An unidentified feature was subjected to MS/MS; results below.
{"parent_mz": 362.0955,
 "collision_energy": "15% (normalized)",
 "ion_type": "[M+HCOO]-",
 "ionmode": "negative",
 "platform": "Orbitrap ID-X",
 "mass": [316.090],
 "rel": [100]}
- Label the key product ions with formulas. 316.090 C16H12F2N3O2-
- The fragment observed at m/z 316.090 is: C16H12F2N3O2-
- Assigned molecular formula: C16H13F2N3O2
- What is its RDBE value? 11
- What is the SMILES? FC(F)Oc1cccc(C(=O)Nc2ccc3c(C)[nH]nc3c2)c1
